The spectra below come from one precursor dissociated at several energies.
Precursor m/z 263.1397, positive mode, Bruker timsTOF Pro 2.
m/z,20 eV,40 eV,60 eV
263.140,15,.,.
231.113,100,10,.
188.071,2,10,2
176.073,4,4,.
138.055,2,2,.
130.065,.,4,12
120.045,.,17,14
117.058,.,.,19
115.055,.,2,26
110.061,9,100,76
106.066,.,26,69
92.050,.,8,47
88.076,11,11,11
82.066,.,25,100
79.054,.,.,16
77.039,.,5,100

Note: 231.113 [C13H15N2O2+] is the top peak at low CE, replaced by 82.066 [C5H8N+] once the energy is high.
{"adduct": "[M+H]+", "fragments": "231.113 C13H15N2O2+, 188.071 C11H10NO2+, 130.065 C9H8N+, 120.045 C7H6NO+, 117.058 C8H7N+, 110.061 C6H8NO+, 106.066 C7H8N+, 92.050 C6H6N+", "formula": "C14H18N2O3", "smiles": "COCCN1CC(C(=O)Nc2ccccc2)CC1=O"}
